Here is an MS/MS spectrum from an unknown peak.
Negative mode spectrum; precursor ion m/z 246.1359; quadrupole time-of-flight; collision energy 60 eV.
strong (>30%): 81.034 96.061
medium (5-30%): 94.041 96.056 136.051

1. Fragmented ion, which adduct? [M-H]-
2. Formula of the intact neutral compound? C12H17N5O
3. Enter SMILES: c1cnn(C)c1NC(=O)CCc1cnn(C)c1C
